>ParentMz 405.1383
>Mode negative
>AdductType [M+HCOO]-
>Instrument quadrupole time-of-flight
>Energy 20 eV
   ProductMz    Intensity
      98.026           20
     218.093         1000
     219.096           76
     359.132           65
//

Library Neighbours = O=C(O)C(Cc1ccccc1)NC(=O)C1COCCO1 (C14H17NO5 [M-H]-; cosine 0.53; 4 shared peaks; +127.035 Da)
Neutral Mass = 360.1398
Candidate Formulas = C18H18F2N4O2 (+0.9 ppm), C23H21ClN2 (+2.1 ppm), C16H23F2N2O3P (-3.7 ppm), C15H25ClN4O2S (+3.9 ppm), C24H16N4 (+7.2 ppm); 86 CHNOPSFCl formulas within 10 ppm
Formula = C18H18F2N4O2
Fragments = 359.132 C18H17F2N4O2-; 218.093 C11H12N3O2-
Neutral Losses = CH2O2 (formic acid from the adduct) to 359.132
Smiles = O=C(NC1CCc2[nH]ncc2C1)C1CC(=O)N(c2ccc(F)cc2F)C1
Name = 1-(2,4-difluorophenyl)-5-oxo-N-(4,5,6,7-tetrahydro-1H-indazol-5-yl)pyrrolidine-3-carboxamide
